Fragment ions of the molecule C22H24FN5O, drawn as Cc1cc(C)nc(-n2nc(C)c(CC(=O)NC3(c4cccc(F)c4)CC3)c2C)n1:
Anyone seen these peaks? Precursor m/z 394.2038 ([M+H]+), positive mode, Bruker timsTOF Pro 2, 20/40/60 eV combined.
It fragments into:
#ProductMz  int
107.061  30
135.063  33
152.088  39
174.104  237
175.111  133
188.120  49
198.103  34
201.115  36
215.131  646
243.125  85
394.206  999
